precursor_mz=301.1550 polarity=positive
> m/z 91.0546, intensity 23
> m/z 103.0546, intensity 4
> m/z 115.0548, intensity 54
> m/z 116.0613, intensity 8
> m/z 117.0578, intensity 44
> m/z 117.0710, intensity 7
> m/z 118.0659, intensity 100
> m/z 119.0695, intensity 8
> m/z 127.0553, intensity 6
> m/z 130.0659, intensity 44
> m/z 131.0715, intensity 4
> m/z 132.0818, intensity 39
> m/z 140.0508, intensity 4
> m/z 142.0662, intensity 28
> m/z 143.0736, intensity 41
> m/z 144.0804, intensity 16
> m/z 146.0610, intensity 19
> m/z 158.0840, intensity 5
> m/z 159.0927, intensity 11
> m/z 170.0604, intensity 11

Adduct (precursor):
[M+H]+
Molecular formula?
C17H20N2O3
Compound:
2-(cyclopentylformamido)-3-(1H-indol-3-yl)propanoic acid
What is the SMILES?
C(=O)(O)C(Cc1c[nH]c2ccccc12)NC(=O)C1CCCC1
Instrument:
Bruker timsTOF Pro 2
Collision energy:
60 eV
Collision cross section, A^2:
168.0
